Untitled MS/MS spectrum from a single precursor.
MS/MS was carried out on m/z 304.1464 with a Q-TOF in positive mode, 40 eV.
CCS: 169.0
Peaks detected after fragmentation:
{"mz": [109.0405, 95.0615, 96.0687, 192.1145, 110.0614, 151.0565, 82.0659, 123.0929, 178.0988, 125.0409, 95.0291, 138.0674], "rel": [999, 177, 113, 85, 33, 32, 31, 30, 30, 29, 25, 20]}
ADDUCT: [M+H]+
NEUTRAL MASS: 303.1383
PRECURSOR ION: C16H19FN3O2+
FRAGMENTS: 151.0565 C9H8FO+, 82.0659 C5H8N+
FORMULA: C16H18FN3O2
RDBE: 9
GROUPS: amide, benzene ring, pyrrolidine, pyrazole, aryl fluoride
SMILES: Cn1nccc1C(=O)N1CCCC1COc1ccc(F)cc1
NAME: 5-{2-[(4-fluorophenoxy)methyl]pyrrolidine-1-carbonyl}-1-methyl-1H-pyrazole
